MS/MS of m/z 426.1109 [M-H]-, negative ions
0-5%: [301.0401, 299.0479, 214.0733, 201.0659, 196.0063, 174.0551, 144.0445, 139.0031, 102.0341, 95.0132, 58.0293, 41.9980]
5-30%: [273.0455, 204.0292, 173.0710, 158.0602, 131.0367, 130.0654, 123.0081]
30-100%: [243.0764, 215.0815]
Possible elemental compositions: C13H19F6N3O6 (+0.9 ppm), C25H21N3S2 (+1.1 ppm), C19H23F2N3O2S2 (-4.2 ppm), C21H21N3O5S (-4.7 ppm); 112 CHNOPSFCl formulas within 5 ppm. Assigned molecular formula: C21H21N3O5S. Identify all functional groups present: amide, methoxy, aniline nitrogen, sulfonamide, benzene ring. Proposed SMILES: COc1ccc(-c2c(C)noc2NC(C)=O)cc1S(=O)(=O)N1CCc2ccccc21. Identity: N-{4-[3-(2,3-DIHYDRO-1H-INDOLE-1-SULFONYL)-4-METHOXYPHENYL]-3-METHYL-1,2-OXAZOL-5-YL}ACETAMIDE. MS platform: Orbitrap ID-X. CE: NCE 45%.
